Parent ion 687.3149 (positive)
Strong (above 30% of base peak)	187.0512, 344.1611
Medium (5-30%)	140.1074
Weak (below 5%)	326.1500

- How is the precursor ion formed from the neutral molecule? [2M+H]+
- Exact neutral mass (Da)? 343.1532
- Candidate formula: C18H21N3O4
- Annotate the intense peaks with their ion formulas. 344.1611 C18H22N3O4+, 326.1500 C18H20N3O3+, 187.0512 C10H7N2O2+, 140.1074 C8H14NO+
- Tentative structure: Cc1nc(-c2cccc(C(=O)N3CCCCC3CCC(=O)O)c2)no1
- Instrument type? Bruker timsTOF Pro 2
- Energy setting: 20/40/60 eV combined
- Collision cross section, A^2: 250.9
